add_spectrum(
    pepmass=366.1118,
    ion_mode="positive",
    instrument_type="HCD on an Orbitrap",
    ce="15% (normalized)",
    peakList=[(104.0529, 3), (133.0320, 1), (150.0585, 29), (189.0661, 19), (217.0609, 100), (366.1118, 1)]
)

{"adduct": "[M+H]+", "formula": "C16H19N3O5S", "name": "EiM07-17664", "smiles": "CSCCC(NC(=O)C(C)n1c(=O)[nH]c2ccccc2c1=O)C(=O)O"}
